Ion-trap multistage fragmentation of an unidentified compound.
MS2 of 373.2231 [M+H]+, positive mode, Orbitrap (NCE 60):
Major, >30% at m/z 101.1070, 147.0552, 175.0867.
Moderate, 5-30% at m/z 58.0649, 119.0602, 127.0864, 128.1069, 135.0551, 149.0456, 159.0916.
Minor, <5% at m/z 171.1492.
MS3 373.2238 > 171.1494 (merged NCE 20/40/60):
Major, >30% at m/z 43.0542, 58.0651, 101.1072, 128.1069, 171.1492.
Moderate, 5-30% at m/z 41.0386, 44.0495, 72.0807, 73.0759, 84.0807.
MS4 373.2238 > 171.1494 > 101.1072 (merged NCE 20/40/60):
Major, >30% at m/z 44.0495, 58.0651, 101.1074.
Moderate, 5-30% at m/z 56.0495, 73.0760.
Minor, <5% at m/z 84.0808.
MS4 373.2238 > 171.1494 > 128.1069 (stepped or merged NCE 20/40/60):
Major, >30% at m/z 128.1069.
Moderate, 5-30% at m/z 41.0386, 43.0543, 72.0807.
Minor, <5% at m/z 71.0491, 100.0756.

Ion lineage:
C20H29N4O3+ -(C11H10N2O2)-> C9H19N2O+ -(C4H6O)-> C5H13N2+
C20H29N4O3+ -(C11H10N2O2)-> C9H19N2O+ -(C2H5N)-> C7H14NO+
What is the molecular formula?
C20H28N4O3
Report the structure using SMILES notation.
CC(C)C(=O)N1CCCN(C(=O)Nc2ccccc2N2CCCC2=O)CC1
